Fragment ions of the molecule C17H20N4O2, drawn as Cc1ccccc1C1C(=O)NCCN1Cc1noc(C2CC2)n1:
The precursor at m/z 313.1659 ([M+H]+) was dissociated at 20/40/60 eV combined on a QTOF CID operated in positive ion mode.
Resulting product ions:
major [> 30 %]: 203.119, 175.124, 132.082, 105.071, 285.172 | moderate [5–30 %]: 103.055, 146.097, 117.058, 160.077, 119.086, 242.129, 313.167, 221.104, 91.055, 120.083
